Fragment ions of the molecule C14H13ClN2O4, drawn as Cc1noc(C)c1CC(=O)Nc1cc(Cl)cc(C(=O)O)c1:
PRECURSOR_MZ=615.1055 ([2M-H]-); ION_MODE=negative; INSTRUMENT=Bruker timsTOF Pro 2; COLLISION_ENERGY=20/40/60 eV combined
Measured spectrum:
idx | peak_mz | height | annotation
--- | --- | --- | ---
1 | 307.0491 | 999 | C14H12ClN2O4-
2 | 263.0585 | 365 | C13H12ClN2O2-
3 | 110.0604 | 111 | C6H8NO-
4 | 227.0824 | 75 | C13H11N2O2-
CCS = 255.8
